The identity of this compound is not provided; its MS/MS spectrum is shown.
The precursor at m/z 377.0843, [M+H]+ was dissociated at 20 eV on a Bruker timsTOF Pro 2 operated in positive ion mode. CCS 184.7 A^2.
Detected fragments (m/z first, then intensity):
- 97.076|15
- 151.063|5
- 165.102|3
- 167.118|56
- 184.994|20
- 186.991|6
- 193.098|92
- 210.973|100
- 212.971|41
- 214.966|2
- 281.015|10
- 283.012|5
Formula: C17H17ClN4O2S
Smiles: c1(NC(=O)C2CCOC2c2cnn(C)c2C)nc2ccc(Cl)cc2s1
